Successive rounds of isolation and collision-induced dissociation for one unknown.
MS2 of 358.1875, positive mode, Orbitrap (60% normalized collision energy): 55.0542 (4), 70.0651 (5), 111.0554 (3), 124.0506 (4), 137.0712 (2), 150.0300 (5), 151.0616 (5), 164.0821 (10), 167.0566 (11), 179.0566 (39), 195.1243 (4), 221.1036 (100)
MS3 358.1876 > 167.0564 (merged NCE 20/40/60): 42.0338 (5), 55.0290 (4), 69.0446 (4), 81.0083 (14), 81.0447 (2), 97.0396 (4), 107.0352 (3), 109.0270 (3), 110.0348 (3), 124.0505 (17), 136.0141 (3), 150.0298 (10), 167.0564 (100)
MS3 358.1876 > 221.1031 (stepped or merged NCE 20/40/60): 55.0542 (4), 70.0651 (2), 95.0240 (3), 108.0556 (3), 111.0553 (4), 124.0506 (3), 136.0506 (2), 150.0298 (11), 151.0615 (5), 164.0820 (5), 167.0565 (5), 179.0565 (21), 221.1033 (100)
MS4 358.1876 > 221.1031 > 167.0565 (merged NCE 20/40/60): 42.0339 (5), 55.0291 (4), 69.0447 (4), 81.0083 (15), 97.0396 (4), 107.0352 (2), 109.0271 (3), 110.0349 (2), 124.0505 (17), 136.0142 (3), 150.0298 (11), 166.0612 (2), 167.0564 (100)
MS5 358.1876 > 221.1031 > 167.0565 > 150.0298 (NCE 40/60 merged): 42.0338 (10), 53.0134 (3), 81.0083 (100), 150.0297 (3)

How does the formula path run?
C18H24N5O3+ -(C12H17NO)-> C6H7N4O2+
C18H24N5O3+ -(C8H11NO)-> C10H13N4O2+ -(C4H6)-> C6H7N4O2+ -(H3N)-> C6H4N3O2+
{"adduct": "[M+H]+", "formula": "C18H23N5O3", "smiles": "COc1ccc(NC(=O)Nc2cnc(OC)nc2N2CCCC2)c(C)c1"}
